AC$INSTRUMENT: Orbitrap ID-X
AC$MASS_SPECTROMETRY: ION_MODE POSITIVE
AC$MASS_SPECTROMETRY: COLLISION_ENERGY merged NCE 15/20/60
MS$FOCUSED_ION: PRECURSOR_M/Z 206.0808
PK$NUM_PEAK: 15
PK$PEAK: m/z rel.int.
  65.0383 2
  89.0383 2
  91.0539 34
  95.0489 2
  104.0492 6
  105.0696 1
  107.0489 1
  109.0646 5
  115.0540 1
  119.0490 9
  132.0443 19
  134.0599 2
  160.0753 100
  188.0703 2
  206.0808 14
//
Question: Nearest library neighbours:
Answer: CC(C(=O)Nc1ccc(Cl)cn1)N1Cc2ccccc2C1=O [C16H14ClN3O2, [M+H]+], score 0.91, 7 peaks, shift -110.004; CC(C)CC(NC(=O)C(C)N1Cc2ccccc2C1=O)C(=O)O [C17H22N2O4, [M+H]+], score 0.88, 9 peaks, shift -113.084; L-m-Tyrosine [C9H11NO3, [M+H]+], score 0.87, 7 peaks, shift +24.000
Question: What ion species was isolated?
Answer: [M+H]+
Question: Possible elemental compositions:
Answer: C9H13F2NS (-0.7 ppm), C11H11NO3 (-1.8 ppm), C6H12ClN5O (+2.4 ppm), C6H11F4NO2 (+4.5 ppm); 5 CHNOPSFCl formulas within 5 ppm
Question: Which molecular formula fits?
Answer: C11H11NO3
Question: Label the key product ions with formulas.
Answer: 160.0753 C10H10NO+; 132.0443 C8H6NO+; 91.0539 C7H7+
Question: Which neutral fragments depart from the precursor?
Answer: CH2O2 (formic acid (or H2O + CO)) to 160.0753
Question: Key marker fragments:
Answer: 91.0539 = benzyl/tropylium
Question: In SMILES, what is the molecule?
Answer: CC(C(=O)O)N1Cc2ccccc2C1=O
